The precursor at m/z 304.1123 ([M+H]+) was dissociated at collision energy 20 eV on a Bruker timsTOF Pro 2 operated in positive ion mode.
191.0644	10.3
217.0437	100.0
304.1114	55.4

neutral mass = 303.1041
formula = C15H17N3O2S
fragments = 217.0437 C11H9N2OS+; 191.0644 C10H11N2S+
groups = alcohol; urea; pyridine; thiophene
smiles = Cc1ccc(-c2ncccc2NC(=O)NC2(CO)CC2)s1
